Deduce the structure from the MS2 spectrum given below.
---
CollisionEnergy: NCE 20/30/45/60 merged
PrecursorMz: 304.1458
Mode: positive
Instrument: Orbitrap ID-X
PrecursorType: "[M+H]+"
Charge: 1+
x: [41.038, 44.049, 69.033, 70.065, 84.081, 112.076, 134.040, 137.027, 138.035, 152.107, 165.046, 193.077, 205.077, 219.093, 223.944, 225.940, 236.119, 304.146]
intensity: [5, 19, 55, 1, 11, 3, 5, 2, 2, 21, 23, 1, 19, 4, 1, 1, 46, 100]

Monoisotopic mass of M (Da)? 303.1383
What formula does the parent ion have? C16H19FN3O2+
Which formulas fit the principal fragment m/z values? 236.119 C12H15FN3O+, 205.077 C11H10FN2O+, 165.046 C8H6FN2O+, 152.107 C9H14NO+, 69.033 C4H5O+
What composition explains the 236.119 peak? C12H15FN3O+
Loss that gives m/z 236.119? C4H4O
Elemental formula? C16H18FN3O2
double_bond_equivalents: 9
Structural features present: amide; benzene ring; aryl fluoride
Translate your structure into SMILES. c1c(F)ccc2nc(N3CC(CN(C)C(=O)C4CC4)C3)oc12
